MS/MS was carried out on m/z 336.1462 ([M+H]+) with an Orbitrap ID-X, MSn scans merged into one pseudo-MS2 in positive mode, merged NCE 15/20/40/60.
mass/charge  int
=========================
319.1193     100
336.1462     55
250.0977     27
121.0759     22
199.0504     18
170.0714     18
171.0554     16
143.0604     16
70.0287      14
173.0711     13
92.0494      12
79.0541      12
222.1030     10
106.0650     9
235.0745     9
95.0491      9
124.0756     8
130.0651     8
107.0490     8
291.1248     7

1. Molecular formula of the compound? C18H17N5O2
2. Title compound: Lck inhibitor 2
3. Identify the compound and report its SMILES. Cc1ccc(O)cc1Nc1ccnc(Nc2cccc(C(N)=O)c2)n1
